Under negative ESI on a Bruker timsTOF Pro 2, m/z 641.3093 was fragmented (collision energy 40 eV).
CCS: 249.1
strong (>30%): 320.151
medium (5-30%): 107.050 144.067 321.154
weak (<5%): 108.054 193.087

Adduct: [2M-H]-
Neutral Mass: 321.1576
Formula: C17H23NO5
Smiles: Cc1ccccc1OCCCC(=O)N1CCOC(CC(=O)O)C1
